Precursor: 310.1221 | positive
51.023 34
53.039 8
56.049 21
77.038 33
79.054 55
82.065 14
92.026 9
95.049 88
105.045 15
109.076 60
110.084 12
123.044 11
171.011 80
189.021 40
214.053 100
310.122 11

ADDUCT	[M+H]+
CANDIDATE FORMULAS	C8H18F3N3O6 (+0.2 ppm), C14H19N3O3S (+0.4 ppm), C11H20FN3O4S (-3.3 ppm), C12H24NO4PS (-5.0 ppm); 19 CHNOPSFCl formulas within 5 ppm
FORMULA	C14H19N3O3S
FRAGMENTS	214.053 C9H12NO3S+; 171.011 C7H7O3S+; 95.049 C6H7O+
SMILES	C(c1cnn(C)c1C)N(C)S(=O)(=O)c1ccccc1OC
INSTRUMENT	Orbitrap ID-X, MSn scans merged into one pseudo-MS2
COLLISION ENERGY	NCE 20/30/40/60 merged
